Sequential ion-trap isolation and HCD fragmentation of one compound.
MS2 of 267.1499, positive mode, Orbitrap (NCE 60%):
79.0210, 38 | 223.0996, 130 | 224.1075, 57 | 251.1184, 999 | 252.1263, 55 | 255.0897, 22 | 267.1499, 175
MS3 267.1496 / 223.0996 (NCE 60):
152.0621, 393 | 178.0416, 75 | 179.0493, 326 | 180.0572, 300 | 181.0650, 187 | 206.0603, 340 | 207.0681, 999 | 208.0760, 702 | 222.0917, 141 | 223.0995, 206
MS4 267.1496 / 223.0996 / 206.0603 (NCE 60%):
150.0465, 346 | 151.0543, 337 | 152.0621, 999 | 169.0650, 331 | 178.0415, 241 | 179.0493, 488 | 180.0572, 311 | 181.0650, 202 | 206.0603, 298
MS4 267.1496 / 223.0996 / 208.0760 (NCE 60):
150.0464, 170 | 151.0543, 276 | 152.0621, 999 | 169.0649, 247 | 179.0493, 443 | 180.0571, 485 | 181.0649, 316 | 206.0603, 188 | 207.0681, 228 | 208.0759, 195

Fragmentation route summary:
C17H19N2O+, minus C2H6N gives C15H13NO+, minus CH5 gives C14H8NO+
C17H19N2O+, minus C2H6N gives C15H13NO+, minus CH3 gives C14H10NO+
ADDUCT: [M]+
FORMULA: C17H19N2O+
CLASS: 1-benzopyrans
SMILES: CN(C)c1ccc2cc3ccc(=[N+](C)C)cc-3oc2c1
NAME: 3,6-bis(dimethylamino)xanthylium
